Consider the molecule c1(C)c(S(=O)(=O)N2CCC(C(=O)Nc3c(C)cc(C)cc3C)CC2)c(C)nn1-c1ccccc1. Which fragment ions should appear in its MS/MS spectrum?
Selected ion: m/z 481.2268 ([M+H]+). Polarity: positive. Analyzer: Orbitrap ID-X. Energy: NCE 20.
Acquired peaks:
{82.065/6 (C5H8N+), 173.107/33 (C11H13N2+), 229.170/24 (C15H21N2+), 235.054/31, 309.127/63, 318.127/72 (C16H20N3O2S+), 346.122/100 (C17H20N3O3S+), 481.226/58 (C26H33N4O3S+)}
